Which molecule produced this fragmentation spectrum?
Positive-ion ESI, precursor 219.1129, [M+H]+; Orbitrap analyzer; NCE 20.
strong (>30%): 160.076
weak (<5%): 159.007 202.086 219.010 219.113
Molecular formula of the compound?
C12H14N2O2
What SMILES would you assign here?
CC(=O)NCCc1c[nH]c2ccc(O)cc12
Identify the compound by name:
N-Acetyl-5-hydroxytryptamine
